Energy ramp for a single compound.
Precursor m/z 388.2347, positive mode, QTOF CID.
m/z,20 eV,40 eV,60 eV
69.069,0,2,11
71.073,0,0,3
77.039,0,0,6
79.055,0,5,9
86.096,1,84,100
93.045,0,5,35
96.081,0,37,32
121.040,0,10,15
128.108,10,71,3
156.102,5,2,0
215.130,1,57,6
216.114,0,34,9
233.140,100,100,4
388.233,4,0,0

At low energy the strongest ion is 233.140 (C12H17N4O+), but at high energy 86.096 (C5H12N+) outgrows it.
adduct: [M+H]+
fragments: 233.140 C12H17N4O+, 216.114 C12H14N3O+, 215.130 C12H15N4+, 128.108 C7H14NO+, 121.040 C6H5N2O+, 96.081 C6H10N+, 93.045 C5H5N2+, 86.096 C5H12N+
formula: C20H29N5O3
smiles: C(NC(C)=O)(C(=O)N1CC2CCC1CN2C(=O)c1cnc(C)cn1)C(C)(C)C
